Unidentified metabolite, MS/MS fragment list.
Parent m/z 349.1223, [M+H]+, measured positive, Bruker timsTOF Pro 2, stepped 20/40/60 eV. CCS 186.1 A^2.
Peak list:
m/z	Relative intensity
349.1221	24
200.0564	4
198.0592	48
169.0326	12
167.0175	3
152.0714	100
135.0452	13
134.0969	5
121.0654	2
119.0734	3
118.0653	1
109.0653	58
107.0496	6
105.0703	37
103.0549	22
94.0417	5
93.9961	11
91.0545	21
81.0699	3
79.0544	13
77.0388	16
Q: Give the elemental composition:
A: C17H20N2O4S
Q: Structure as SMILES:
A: CNS(=O)(=O)c1cccc(C(C)NC(=O)c2ccc(C)c(O)c2)c1
